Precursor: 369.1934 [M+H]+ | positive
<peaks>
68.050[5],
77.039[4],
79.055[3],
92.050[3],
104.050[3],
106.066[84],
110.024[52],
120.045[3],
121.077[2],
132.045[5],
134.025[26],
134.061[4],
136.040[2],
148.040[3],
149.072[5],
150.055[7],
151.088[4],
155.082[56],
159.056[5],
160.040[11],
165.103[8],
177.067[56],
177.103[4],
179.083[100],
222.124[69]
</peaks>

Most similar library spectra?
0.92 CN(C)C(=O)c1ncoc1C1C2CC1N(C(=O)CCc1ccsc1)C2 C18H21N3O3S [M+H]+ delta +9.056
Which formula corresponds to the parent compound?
C20H24N4O3
For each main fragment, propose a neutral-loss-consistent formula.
222.124 C11H16N3O2+; 179.083 C9H11N2O2+; 177.067 C9H9N2O2+; 155.082 C7H11N2O2+; 106.066 C7H8N+
Q: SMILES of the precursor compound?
C1C2CN(C(=O)CCNc3ccccc3)C1C2c1ocnc1C(=O)N(C)C
What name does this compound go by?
N,N-dimethyl-5-{2-[3-(phenylamino)propanoyl]-2-azabicyclo[2.1.1]hexan-5-yl}-1,3-oxazole-4-carboxamide
MS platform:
Bruker timsTOF Pro 2
Energy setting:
40 eV
CCS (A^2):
182.4
